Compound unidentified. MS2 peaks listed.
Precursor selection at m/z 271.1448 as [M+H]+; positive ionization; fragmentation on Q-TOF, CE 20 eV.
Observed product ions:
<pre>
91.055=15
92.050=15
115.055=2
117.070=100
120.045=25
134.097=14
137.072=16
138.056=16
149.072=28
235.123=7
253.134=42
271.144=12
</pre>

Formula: C16H18N2O2
Smiles: Cc1cccc(C(=O)NCC(O)Cc2ccccc2)n1
